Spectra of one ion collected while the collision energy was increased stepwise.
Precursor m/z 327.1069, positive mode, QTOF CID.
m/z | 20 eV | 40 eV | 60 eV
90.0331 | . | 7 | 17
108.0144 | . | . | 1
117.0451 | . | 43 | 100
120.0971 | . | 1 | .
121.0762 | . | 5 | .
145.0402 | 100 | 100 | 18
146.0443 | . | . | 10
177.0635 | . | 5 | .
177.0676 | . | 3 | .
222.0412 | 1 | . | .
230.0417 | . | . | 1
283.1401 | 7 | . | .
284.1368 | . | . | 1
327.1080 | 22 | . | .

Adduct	[M+H]+
Fragments	117.0451 C7H5N2+
Formula	C14H13F3N4O2
Smiles	NC(=O)C1CN(C(=O)c2ccc3[nH]cnc3c2)CC1C(F)(F)F
